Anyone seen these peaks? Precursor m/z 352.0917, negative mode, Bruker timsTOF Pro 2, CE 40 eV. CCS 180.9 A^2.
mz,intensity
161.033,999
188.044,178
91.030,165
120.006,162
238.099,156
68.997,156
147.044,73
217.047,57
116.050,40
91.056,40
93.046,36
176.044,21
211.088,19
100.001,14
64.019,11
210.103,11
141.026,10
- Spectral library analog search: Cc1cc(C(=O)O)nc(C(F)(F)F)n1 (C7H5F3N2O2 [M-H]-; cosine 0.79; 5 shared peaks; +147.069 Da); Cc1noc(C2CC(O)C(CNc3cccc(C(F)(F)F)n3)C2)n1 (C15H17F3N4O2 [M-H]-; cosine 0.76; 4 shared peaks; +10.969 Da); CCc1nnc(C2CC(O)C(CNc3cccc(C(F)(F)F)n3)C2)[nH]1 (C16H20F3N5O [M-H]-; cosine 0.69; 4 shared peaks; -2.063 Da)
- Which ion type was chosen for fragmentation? [M-H]-
- Formula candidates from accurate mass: C16H14F3N3O3 (+0.7 ppm), C14H16F5N3S (+1.3 ppm), C15H25Cl2NO2S (+1.9 ppm), C12H16N7O4P (-3.3 ppm), C11H21ClN5O4P (-8.5 ppm); 97 CHNOPSFCl formulas within 10 ppm
- Molecular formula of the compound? C16H14F3N3O3
- Molecular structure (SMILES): Cc1cc(C(=O)NC(Cc2ccccc2)C(=O)O)nc(C(F)(F)F)n1
- Which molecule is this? (2R)-2-{[6-methyl-2-(trifluoromethyl)pyrimidin-4-yl]formamido}-3-phenylpropanoic acid
